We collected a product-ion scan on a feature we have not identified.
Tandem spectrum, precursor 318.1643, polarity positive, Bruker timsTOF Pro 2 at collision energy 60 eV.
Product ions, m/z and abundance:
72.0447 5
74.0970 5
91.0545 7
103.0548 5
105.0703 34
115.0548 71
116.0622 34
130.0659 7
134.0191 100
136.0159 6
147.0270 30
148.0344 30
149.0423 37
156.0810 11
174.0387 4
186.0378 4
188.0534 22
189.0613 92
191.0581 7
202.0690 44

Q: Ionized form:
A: [M+H]+
Q: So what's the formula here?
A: C17H23N3OS
Q: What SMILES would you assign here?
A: CCN(CC)C(=O)NCCc1nc(-c2ccccc2)c(C)s1
